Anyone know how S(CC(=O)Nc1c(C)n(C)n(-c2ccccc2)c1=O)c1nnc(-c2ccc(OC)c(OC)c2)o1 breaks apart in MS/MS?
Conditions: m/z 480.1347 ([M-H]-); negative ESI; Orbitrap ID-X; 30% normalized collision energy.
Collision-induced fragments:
TALL (30-100%) at m/z 237.034 [C10H9N2O3S-].
MEDIUM (5-30%) at m/z 57.975 [CNS-] / 92.050 / 180.066 / 202.098 / 205.061 / 225.078 / 287.115 / 406.154.
SHORT (0-5%) at m/z 41.998 [CNO-] / 229.086.
